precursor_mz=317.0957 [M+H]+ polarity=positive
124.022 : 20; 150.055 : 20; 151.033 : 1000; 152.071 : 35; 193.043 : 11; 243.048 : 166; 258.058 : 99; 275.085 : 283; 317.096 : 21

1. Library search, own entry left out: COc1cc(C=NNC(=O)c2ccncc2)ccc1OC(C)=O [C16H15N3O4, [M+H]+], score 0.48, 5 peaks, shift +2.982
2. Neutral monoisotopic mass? 316.0882
3. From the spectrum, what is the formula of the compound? C16H16N2O3S
4. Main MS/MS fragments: 275.085 C14H15N2O2S+, 258.058 C14H12NO2S+, 243.048 C14H11O2S+, 152.071 C8H10NO2+, 151.033 C7H7N2S+
5. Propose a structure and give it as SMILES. COc1ccc(C2CC(c3ccsc3)=NN2C(C)=O)cc1O
6. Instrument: Orbitrap ID-X
7. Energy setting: NCE 30%
